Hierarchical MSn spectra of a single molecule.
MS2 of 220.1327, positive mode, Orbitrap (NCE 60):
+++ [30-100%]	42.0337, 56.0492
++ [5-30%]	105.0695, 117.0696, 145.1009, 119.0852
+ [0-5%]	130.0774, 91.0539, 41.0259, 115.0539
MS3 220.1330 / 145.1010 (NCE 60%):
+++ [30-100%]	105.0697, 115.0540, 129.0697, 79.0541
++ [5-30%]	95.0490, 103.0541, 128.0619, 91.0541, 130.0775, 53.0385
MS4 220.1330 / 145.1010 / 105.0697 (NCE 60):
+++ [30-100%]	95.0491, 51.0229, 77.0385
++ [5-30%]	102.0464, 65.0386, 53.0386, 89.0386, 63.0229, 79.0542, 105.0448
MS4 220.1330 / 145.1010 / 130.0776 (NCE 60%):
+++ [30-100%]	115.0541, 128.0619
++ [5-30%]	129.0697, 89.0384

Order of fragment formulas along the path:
C13H18NO2+, minus C2H5NO2 gives C11H13+, minus C3H4 gives C8H9+
C13H18NO2+, minus C2H5NO2 gives C11H13+, minus CH3 gives C10H10+
ADDUCT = [M+H]+
FORMULA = C13H17NO2
SMILES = Cc1ccc(C2(C(=O)O)CCNCC2)cc1
